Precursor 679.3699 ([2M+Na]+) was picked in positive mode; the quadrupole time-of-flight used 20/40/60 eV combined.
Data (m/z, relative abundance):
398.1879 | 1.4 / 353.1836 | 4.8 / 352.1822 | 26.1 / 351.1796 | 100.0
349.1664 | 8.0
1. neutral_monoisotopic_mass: 328.1899
2. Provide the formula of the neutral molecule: C18H24N4O2
3. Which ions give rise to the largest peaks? 351.1796 C18H24N4NaO2+
